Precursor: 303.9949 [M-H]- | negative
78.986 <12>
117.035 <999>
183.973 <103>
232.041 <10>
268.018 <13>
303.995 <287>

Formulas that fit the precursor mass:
C13H8ClN3O2S (-1.3 ppm), C8H9Cl2N7S (+1.5 ppm), C9H6F3N5S2 (+1.7 ppm), C15H9Cl2NO2 (+3.7 ppm); 31 CHNOPSFCl formulas within 5 ppm
Q: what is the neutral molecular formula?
C15H9Cl2NO2
Moieties:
aniline nitrogen; benzene ring; aryl chloride
Proposed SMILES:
c1c(Cl)cc(Cl)cc1Nc1cc(=O)oc2ccccc12
MS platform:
Orbitrap ID-X
Energy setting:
NCE 45%
